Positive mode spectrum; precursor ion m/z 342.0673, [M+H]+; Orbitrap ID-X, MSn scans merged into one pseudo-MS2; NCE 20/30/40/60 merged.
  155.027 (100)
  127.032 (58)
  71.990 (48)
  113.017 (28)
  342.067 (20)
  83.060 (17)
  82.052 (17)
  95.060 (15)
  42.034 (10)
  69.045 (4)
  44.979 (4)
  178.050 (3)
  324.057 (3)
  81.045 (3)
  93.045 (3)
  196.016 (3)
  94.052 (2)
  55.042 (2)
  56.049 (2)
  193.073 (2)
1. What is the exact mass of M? 341.0601
2. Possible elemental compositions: C14H16ClN3O3S (-0.2 ppm), C7H15F4N5O2S2 (-0.9 ppm), C9H19ClF2NO6P (-1.9 ppm), C11H14ClF6NO2 (-5.0 ppm); 56 CHNOPSFCl formulas within 5 ppm
3. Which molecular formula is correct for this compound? C14H16ClN3O3S
4. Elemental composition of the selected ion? C14H17ClN3O3S+
5. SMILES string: COc1cc(OC)c(NC(=O)CSc2nccn2C)cc1Cl
